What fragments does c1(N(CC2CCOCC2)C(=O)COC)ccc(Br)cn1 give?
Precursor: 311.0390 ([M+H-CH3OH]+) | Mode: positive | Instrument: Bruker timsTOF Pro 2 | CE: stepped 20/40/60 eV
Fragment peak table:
# High (over 30%)
99.080	212.966	311.040
# Mid (5 to 30%)
76.018	133.075	155.945	157.960	184.962	184.971	212.956	214.967
Collision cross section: 172.7
